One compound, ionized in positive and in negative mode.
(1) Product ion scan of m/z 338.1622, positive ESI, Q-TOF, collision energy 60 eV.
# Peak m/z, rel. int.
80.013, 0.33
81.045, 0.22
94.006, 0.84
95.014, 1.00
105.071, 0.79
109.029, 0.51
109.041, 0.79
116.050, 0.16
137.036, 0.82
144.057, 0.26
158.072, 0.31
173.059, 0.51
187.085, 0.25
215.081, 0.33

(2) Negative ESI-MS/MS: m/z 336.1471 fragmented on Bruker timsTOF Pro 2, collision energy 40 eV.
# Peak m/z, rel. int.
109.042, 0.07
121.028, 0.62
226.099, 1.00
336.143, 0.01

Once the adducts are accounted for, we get 337.1549 from 338.1622 as [M+H]+, 337.1544 from 336.1471 as [M-H]-.
Formula	C18H19N5O2
Fragments	from the [M+H]+ precursor, 137.036 C6H5N2O2+; 109.041 C5H5N2O+; 105.071 C8H9+; 81.045 C4H5N2+; 80.013 C4H2NO+
Smiles	N(C(=O)c1ccc(=O)n(C)n1)c1cc(CCc2ccccc2C)n[nH]1
Name	1-methyl-N-{3-[2-(2-methylphenyl)ethyl]-1H-pyrazol-5-yl}-6-oxo-1,6-dihydropyridazine-3-carboxamide
